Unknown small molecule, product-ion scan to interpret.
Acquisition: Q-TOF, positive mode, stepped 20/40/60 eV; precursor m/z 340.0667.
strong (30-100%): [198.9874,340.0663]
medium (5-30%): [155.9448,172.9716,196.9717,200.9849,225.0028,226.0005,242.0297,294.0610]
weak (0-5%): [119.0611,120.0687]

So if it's [M+H]+, the molecule itself is 340.0667 - 1.0073 = 339.0594 Da.
Elemental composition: C14H18BrN3O2, +3.5 ppm, RDBE 7.
Key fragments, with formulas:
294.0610 C13H17BrN3+, loss of formic acid (or H2O + CO) (CH2O2)
225.0028 C9H10BrN2+, loss of C5H9NO2
198.9874 C7H8BrN2+, loss of C7H11NO2
172.9716 C5H6BrN2+, loss of C9H13NO2
155.9448 C5H3BrN+, loss of C9H16N2O2
Cleaved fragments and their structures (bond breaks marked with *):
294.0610 *C(C1CC1)N1CCN(c2ccc(Br)cn2)CC1
225.0028 *CCN(CC*)c1ccc(Br)cn1
172.9716 *N(*)c1ccc(Br)cn1
155.9448 *c1ccc(Br)cn1
Formula C14H18BrN3O2 - structure O=C(O)C(C1CC1)N1CCN(c2ccc(Br)cn2)CC1.
Without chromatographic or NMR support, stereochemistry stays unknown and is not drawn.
